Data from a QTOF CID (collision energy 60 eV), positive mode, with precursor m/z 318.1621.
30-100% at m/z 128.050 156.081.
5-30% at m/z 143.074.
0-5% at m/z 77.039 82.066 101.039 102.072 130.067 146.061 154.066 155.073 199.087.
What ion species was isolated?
[M+H]+
Label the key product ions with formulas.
156.081 C8H11FNO+; 143.074 C7H10FNO+; 128.050 C6H7FNO+
The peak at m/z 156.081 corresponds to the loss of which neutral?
C9H10N2O
What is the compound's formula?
C17H20FN3O2
What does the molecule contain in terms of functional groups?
alcohol; urea; benzene ring; pyridine; pyrrolidine
Elucidated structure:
O=C(NCCc1ccc2ccccc2n1)N1CC(F)CC1CO
